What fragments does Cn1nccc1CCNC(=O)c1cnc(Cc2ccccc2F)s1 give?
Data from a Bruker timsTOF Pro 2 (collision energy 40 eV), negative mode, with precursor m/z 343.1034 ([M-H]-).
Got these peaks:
strong (>30%): 134.0408 172.0226 192.0298
medium (5-30%): 171.0153 235.0346
